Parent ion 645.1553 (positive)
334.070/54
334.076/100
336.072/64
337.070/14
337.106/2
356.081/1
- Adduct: [2M+Na]+
- Top-ranked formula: C14H15ClFN3O2
- RDBE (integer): 8
- Instrument: Bruker timsTOF Pro 2
- Energy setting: 20 eV
- CCS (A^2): 236.9
